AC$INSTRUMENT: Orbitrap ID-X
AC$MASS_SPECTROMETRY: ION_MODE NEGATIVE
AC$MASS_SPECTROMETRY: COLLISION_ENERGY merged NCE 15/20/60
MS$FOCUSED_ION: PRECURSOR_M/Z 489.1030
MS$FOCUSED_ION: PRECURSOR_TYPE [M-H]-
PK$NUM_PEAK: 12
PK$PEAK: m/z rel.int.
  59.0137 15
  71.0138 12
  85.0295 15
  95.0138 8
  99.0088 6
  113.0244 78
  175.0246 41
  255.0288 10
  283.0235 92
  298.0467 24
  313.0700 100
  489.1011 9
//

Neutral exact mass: 490.1111. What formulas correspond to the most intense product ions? 313.0700 C17H13O6-; 175.0246 C6H7O6-; 113.0244 C5H5O3-. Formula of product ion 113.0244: C5H5O3-. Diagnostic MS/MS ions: 175.0246 = glucuronate minus water; 113.0244 = hexuronic-acid or hexose ring fragment; 59.0137 = acetate or sugar cross-ring ion. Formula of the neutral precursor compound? C23H22O12. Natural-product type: Shikimates and Phenylpropanoids > Flavonoids > Flavones. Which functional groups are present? carboxylic acid, phenol, alcohol, methoxy, glycoside, benzene ring. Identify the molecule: Comanthoside B. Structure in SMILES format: COc1ccc(-c2cc(=O)c3c(O)c(OC)c(OC4OC(C(=O)O)C(O)C(O)C4O)cc3o2)cc1. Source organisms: Comanthosphace japonica.
